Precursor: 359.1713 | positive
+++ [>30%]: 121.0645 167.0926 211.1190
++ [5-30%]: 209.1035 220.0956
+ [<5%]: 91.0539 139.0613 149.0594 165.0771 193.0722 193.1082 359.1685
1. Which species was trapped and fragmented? [M+H]+
2. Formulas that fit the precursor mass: C16H30ClF2O2P (+0.1 ppm), C18H22N4O4 (-0.2 ppm), C18H30O3S2 (+1.1 ppm), C15H23FN4O5 (-3.4 ppm), C19H18N8 (-4.0 ppm); 35 CHNOPSFCl formulas within 5 ppm
3. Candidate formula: C18H22N4O4
4. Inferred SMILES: COc1cccc(CC(=O)Nc2cnn(C)c(=O)c2N2CCOCC2)c1
5. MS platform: Orbitrap ID-X
6. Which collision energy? NCE 45%
